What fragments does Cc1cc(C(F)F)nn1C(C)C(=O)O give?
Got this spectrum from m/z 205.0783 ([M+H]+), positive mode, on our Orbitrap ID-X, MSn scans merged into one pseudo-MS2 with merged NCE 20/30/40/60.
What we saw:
strong (>30%): 113.0508 [C5H6FN2+] 139.0665 [C7H8FN2+] 159.0727 [C7H9F2N2+]
medium (5-30%): 42.0338 59.0290 65.0384 92.0493 [C6H6N+] 98.0399 [C5H5FN+] 109.0759 [C6H9N2+] 119.0602 [C7H7N2+] 205.0782 [C8H11F2N2O2+]
weak (<5%): 51.0229 71.0290 72.0242 86.0399
